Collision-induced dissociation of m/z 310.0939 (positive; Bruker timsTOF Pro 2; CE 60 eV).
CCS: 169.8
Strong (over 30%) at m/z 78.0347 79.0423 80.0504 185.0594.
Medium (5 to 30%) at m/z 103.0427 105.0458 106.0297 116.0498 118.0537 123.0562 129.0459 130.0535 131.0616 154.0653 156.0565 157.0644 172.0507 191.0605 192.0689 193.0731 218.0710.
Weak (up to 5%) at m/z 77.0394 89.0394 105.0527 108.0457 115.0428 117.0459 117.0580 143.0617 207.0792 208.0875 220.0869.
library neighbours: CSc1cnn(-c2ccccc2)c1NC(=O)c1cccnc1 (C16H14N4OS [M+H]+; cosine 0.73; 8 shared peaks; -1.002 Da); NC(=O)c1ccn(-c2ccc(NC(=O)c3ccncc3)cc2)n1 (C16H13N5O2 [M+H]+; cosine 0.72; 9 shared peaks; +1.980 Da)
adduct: [M+H]+
formula: C15H11N5O3
fragments: 80.0504 C5H6N+, 79.0423 C5H5N+, 78.0347 C5H4N+
smiles: O=C(Nc1ccnn1-c1ccc([N+](=O)[O-])cc1)c1cccnc1
